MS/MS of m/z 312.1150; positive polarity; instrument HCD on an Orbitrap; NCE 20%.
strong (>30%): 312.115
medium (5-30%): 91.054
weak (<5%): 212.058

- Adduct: [M+H]+
- Anyone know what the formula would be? C19H18ClNO
- Product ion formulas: 91.054 C7H7+
- Precursor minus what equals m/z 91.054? C12H12ClNO
- Rings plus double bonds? 11
- Which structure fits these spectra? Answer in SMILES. O=C1C=C(NCc2ccccc2)CC(c2ccc(Cl)cc2)C1
